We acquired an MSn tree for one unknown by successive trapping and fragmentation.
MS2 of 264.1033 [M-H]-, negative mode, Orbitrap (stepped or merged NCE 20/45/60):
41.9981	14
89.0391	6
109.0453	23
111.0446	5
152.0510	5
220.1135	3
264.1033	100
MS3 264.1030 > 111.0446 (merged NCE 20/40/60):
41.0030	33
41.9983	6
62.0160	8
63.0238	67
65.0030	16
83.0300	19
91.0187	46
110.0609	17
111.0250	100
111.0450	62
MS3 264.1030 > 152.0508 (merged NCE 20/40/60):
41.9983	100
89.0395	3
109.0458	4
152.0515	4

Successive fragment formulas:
C14H15FNO3- -(C8H8FNO)-> C6H7O2-
{"formula": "C14H16FNO3", "smiles": "Cc1ccc(F)cc1C(=O)NC1CCC(C(=O)O)C1"}
